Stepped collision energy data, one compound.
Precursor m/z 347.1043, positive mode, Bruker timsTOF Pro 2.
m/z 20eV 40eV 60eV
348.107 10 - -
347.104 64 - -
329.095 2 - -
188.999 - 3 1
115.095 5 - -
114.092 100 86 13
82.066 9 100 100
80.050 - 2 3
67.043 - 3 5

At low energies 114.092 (C6H12NO+) dominates the spectrum; 82.066 (C5H8N+) does so at high energies.
1. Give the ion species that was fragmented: [M+H]+
2. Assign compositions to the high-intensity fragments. 114.092 C6H12NO+, 82.066 C5H8N+
3. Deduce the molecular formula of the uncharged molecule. C14H20Cl2N4O2
4. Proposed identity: (2S,4S)-N-{2-[(3,5-dichloropyridin-2-yl)amino]ethyl}-4-methoxy-1-methylpyrrolidine-2-carboxamide
5. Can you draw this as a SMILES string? CN1CC(OC)CC1C(=O)NCCNc1ncc(Cl)cc1Cl
